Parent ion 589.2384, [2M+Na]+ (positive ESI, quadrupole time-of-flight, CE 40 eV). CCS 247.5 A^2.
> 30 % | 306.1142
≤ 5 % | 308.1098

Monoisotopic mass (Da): 283.1242
Composition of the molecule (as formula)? C14H21NO3S
Write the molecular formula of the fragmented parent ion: C28H42N2NaO6S2+
What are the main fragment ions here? 306.1142 C14H21NNaO3S+
